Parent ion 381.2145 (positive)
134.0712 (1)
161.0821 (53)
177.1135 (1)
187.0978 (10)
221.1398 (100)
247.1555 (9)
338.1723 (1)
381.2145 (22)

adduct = [M+H]+
candidate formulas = C19H24N8O (-0.2 ppm), C16H33FN4OS2 (-2.0 ppm), C23H31ClF2 (-2.7 ppm), C18H37ClN2S2 (-3.8 ppm); 23 CHNOPSFCl formulas within 5 ppm
formula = C19H24N8O
precursor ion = C19H25N8O+
smiles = Cc1cc(N2CCOCC2)nc(N2CCN(c3ccn4nccc4n3)CC2)n1
instrument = Orbitrap ID-X
collision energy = NCE 45%
